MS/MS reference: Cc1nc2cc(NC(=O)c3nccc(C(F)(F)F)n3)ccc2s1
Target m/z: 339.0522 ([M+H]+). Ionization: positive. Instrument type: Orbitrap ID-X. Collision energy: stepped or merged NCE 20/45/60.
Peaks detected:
- 339.0519 | 94
- 191.0272 | 100
- 150.0007 | 11
- 149.0319 | 37
- 99.0351 | 4
